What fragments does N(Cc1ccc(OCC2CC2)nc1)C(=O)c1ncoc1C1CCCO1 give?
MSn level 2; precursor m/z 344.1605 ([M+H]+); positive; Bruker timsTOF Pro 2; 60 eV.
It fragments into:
+++ (>30%): [120.0448 [C7H6NO+] 108.0448 [C6H6NO+] 80.0503 [C5H6N+]]
++ (5-30%): [166.0505 [C8H8NO3+] 151.0513 [C7H7N2O2+] 148.0398 [C8H6NO2+] 138.0554 [C7H8NO2+] 136.0398 [C7H6NO2+] 110.0605 [C6H8NO+] 96.0085 [C4H2NO2+] 93.0341 [C6H5O+] 92.0499 [C6H6N+] 82.0660 [C5H8N+]]
+ (<5%): [122.0240 [C6H4NO2+] 121.0291 [C7H5O2+] 83.0503 81.0340 78.0347 [C5H4N+] 65.0395]
